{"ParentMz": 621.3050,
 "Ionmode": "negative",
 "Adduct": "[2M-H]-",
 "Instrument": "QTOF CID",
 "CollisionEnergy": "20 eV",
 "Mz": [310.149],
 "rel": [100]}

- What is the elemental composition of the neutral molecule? C17H18FN5
- Assign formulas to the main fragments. 310.149 C17H17FN5-
